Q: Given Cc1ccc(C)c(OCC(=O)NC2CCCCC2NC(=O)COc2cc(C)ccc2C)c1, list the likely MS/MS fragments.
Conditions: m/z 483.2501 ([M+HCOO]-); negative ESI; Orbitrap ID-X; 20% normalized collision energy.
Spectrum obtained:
strong, > 30 %: m/z 44.998, 121.065 [C8H9O-], 437.242 [C26H33N2O4-]
medium, 5–30 %: m/z 179.070, 275.175 [C16H23N2O2-], 315.169 [C18H23N2O3-]
